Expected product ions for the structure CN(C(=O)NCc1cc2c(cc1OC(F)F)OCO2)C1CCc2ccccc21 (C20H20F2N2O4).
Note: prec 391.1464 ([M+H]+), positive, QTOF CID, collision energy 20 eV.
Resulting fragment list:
LARGE (>30%): [117.070 [C9H9+]; 151.039 [C8H7O3+]]
MEDIUM (5-30%): [87.056 [C3H7N2O+]; 146.097 [C10H12N+]; 178.050 [C9H8NO3+]; 201.036 [C9H7F2O3+]; 203.118 [C12H15N2O+]; 255.078 [C11H12FN2O4+]; 275.084 [C11H13F2N2O4+]; 371.141 [C20H20FN2O4+]; 391.147 [C20H21F2N2O4+]]
SMALL (<5%): [198.057 [C9H9FNO3+]]
